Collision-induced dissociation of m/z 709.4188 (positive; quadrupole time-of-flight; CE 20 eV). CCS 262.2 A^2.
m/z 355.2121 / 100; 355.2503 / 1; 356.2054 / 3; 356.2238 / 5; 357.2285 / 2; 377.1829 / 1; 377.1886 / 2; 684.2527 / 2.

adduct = [2M+H]+
neutral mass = 354.2056
formula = C20H26N4O2
